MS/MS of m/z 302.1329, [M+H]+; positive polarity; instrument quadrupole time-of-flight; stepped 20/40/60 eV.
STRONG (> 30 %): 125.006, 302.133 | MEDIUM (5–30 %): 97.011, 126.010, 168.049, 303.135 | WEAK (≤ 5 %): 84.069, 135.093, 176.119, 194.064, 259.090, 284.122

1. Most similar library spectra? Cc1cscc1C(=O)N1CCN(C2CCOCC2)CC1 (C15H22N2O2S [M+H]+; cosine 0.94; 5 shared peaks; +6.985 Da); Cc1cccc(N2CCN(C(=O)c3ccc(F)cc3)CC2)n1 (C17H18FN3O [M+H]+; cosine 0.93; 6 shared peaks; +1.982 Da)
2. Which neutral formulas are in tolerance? C8H21ClFN7S (+1.5 ppm), C11H14F3N7 (-2.2 ppm), C16H19N3OS (+2.5 ppm), C15H24ClNOS (-3.6 ppm), C10H22Cl2FN5 (+6.6 ppm); 33 CHNOPSFCl formulas within 10 ppm
3. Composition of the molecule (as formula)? C16H19N3OS
4. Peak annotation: 259.090 C14H15N2OS+; 176.119 C10H14N3+; 168.049 C8H10NOS+; 135.093 C8H11N2+; 125.006 C6H5OS+; 97.011 C5H5S+
5. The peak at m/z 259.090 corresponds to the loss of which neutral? C2H5N
6. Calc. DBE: 9
7. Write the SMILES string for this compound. Cc1cc(C(=O)N2CCN(Cc3ccccn3)CC2)cs1
